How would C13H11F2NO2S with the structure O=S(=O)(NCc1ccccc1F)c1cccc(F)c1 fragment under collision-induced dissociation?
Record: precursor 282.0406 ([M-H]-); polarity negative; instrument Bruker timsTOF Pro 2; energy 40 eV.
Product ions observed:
0-5% | 89.028, 282.045
5-30% | 75.024 [C6H3-], 111.024, 158.992 [C6H4FO2S-]
30-100% | 95.030 [C6H4F-]
Ion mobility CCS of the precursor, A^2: 159.1
